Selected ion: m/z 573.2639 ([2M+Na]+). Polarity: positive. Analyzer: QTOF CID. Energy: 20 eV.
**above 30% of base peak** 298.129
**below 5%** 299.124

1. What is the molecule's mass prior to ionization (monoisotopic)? 275.1382
2. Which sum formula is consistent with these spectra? C13H17N5O2
3. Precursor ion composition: C26H34N10NaO4+
4. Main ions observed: 298.129 C13H17N5NaO2+
